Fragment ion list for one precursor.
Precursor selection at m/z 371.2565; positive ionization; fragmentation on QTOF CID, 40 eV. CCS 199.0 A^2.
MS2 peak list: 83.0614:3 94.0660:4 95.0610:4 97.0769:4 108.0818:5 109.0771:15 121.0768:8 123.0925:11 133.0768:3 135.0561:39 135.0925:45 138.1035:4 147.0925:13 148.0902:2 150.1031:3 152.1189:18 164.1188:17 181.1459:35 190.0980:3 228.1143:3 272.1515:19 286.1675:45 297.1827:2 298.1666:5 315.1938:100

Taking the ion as [M+H]+, the neutral mass is 371.2565 - 1.0073 = 370.2492 Da.
27 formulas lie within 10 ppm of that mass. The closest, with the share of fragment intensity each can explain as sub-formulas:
C18H35N4O2P -1.5 ppm, 98%
C20H30N6O +3.0 ppm, 100%
C19H34N2O5 +6.6 ppm, 85%
Fragment-based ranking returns C20H30N6O; error = +3.0 ppm, RDBE = 9.
Breaking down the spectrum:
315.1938 C16H23N6O+, loss of butene (C4H8)
286.1675 C15H20N5O+, loss of C5H11N
181.1459 C9H17N4+, loss of C11H14N2O
135.0925 C8H11N2+, loss of C12H20N4O
135.0561 C7H7N2O+, loss of C13H24N4
Assigned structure Cn1cncc1C1CNCC1CNC(=O)c1cc(C2CC2)n(C(C)(C)C)n1; molecular formula C20H30N6O.
